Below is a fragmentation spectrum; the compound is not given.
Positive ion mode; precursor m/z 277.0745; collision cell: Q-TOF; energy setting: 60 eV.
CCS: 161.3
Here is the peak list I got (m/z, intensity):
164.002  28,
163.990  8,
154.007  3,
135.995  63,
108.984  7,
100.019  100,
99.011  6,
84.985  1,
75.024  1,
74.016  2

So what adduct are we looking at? [M+H]+
Composition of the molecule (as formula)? C14H13ClN2O2
Annotated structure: N#Cc1ccc(Cl)c(C(=O)N2CCOCC23CC3)c1
What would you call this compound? 4-chloro-3-{7-oxa-4-azaspiro[2.5]octane-4-carbonyl}benzonitrile
